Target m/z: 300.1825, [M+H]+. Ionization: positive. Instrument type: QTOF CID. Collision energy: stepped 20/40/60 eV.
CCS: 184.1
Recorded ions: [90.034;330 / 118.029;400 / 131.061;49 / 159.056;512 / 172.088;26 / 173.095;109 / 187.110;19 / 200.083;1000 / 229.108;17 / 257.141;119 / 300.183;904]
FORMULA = C16H21N5O
SMILES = Cc1nc(C)n(-c2ccc(C(=O)N3CCCNCC3)cc2)n1
